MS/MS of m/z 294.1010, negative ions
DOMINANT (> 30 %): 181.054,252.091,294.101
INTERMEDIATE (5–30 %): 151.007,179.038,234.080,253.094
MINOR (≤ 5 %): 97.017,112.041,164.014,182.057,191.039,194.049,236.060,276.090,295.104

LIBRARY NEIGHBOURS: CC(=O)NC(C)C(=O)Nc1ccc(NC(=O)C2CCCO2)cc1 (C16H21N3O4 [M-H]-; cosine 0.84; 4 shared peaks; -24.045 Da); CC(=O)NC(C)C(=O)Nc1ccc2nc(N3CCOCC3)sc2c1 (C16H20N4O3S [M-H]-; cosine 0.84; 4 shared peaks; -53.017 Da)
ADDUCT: [M-H]-
NEUTRAL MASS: 295.1088
CANDIDATE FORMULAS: C14H18ClN3O2 (-1.6 ppm), C13H23Cl2NO2 (-7.8 ppm), C12H19F2NO3S (+9.8 ppm); 30 CHNOPSFCl formulas within 10 ppm
FORMULA: C14H18ClN3O2
FRAGMENTS: 252.091 C12H15ClN3O-; 181.054 C9H10ClN2-; 179.038 C9H8ClN2-
NEUTRAL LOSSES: C2H2O (ketene) to 252.091
SMILES: CC(=O)N(C)CC(=O)Nc1cc(Cl)ccc1NC1CC1
INSTRUMENT: Bruker timsTOF Pro 2
COLLISION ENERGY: 20 eV
CCS: 181.1
